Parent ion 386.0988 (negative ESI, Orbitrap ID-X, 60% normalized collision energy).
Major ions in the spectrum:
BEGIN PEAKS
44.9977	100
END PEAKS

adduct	[M+HCOO]-
formula	C15H17F2N3O2S
groups	urea; benzene ring; thiazole
smiles	CN(CC1(C)COC1)C(=O)Nc1cccc2nc(C(F)F)sc12
